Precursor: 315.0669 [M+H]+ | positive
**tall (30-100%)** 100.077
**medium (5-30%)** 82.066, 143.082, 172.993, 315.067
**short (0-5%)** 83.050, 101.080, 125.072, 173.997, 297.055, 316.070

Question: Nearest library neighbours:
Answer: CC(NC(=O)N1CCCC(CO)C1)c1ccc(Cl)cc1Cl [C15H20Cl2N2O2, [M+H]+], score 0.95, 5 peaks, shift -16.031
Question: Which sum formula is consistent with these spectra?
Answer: C14H16Cl2N2O2
Question: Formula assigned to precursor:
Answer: C14H17Cl2N2O2+
Question: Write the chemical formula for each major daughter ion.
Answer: 172.993 C8H7Cl2+; 143.082 C6H11N2O2+; 100.077 C5H10NO+; 82.066 C5H8N+
Question: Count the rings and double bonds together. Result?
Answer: 7
Question: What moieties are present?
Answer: alcohol, urea, benzene ring, aryl chloride, alkyne
Question: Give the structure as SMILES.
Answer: C(C#C)C(CO)NC(=O)NC(C)c1cc(Cl)ccc1Cl
Question: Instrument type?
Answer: Bruker timsTOF Pro 2
Question: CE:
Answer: 20 eV
Question: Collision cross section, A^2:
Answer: 167.0
